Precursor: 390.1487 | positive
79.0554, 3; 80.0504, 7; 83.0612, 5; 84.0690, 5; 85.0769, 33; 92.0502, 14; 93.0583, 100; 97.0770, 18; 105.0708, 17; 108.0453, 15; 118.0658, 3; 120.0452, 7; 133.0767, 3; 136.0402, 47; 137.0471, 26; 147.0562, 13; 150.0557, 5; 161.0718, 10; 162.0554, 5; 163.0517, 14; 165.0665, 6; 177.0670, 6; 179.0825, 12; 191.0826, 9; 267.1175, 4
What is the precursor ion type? [M+H]+. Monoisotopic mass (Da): 389.1409. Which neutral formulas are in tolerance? C19H23N3O4S (+1.3 ppm), C16H24FN3O5S (-1.7 ppm), C12H20F5N7S (-1.8 ppm), C12H28N3O7PS (+7.4 ppm), C13H21FN7O4P (+9.7 ppm); 112 CHNOPSFCl formulas within 10 ppm. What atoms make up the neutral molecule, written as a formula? C19H23N3O4S. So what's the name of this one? 2-{[4-(3,4-dimethylbenzenesulfonyl)piperazin-1-yl]methyl}pyridine-3-carboxylic acid. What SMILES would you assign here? Cc1ccc(S(=O)(=O)N2CCN(Cc3ncccc3C(=O)O)CC2)cc1C. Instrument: Bruker timsTOF Pro 2. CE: 60 eV. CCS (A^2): 196.4.
